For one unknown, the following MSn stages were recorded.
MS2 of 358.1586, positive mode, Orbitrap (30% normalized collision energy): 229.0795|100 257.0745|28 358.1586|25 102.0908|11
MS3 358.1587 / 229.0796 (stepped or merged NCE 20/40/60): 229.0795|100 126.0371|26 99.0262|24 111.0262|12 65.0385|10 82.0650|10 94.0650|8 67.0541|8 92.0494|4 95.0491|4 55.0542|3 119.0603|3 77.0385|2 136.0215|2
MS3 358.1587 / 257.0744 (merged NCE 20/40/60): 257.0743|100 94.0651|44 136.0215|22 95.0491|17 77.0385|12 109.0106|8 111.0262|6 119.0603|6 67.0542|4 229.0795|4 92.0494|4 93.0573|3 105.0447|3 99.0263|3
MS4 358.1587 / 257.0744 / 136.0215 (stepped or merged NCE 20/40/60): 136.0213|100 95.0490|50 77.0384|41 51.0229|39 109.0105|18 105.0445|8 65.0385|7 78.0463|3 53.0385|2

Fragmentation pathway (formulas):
C19H24N3O2S+, minus C6H11NO2 gives C13H13N2S+
C19H24N3O2S+, minus C5H11NO gives C14H13N2OS+, minus C7H7NO gives C7H6NS+
1. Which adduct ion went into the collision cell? [M+H]+
2. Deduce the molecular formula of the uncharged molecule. C19H23N3O2S
3. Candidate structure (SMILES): C1Cc2sc(Nc3ccccc3)nc2C(C(=O)N2CCOC(C)C2)C1
